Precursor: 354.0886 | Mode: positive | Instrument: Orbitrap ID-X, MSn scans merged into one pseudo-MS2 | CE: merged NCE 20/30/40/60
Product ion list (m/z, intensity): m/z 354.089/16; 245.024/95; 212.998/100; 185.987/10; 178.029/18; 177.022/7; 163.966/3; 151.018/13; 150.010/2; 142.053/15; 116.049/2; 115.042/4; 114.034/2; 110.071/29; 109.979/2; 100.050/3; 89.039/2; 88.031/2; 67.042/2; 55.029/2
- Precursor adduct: [M+H]+
- Calculated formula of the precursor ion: C15H18Cl2N5O+
- Which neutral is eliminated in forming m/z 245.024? C5H7N3
- Write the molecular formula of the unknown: C15H17Cl2N5O
- IHD? 9
- List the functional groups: methoxy, pyridine, pyrrolidine, aryl chloride
- Give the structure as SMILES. COC1CC(c2nnc3n2CCC3)N(c2ncc(Cl)cc2Cl)C1
- Putative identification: 3,5-dichloro-2-[(2S,4R)-4-methoxy-2-{5H,6H,7H-pyrrolo[2,1-c][1,2,4]triazol-3-yl}pyrrolidin-1-yl]pyridine
